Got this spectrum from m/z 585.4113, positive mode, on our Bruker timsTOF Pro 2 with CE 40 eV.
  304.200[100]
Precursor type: [2M+Na]+. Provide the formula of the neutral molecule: C15H27N3O2. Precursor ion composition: C30H54N6NaO4+.
